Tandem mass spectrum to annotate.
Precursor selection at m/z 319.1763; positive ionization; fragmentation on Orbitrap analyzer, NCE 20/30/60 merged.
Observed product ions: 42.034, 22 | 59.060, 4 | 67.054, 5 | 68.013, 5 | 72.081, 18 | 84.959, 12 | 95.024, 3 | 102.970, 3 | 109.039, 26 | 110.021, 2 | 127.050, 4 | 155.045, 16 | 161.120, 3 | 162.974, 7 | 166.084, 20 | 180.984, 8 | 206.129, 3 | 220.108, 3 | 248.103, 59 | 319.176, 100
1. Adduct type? [M+H]+
2. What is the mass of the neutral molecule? 318.1692
3. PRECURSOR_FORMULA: C16H23N4O3+
4. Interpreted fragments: 248.103 C12H14N3O3+; 109.039 C5H5N2O+; 72.081 C4H10N+; 68.013 C3H2NO+; 42.034 C2H4N+
5. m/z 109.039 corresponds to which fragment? C5H5N2O+
6. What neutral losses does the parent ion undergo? C4H9N (pyrrolidine) to 248.103
7. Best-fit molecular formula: C16H22N4O3
8. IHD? 8
9. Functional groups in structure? amide; methoxy; piperidine; pyrrolidine; pyrimidine
10. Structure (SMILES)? COc1cc(C(=O)N2CCCC(C(=O)N3CCCC3)C2)ncn1
